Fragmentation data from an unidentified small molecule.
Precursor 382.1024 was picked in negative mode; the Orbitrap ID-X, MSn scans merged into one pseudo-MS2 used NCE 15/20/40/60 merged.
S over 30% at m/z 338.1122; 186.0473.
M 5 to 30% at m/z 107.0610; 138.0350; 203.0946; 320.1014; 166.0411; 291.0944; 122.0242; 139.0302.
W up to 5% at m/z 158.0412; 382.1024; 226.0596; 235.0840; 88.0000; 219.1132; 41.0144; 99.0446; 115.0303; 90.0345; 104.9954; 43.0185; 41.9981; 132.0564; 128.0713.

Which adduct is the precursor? [M-H]-. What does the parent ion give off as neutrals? CO2 (carbon dioxide) to 338.1122. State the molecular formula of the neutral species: C17H16F3N3O4. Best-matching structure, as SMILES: O=C(O)c1cnn(-c2cccc(NC(=O)C3CCCOC3)c2)c1C(F)(F)F.
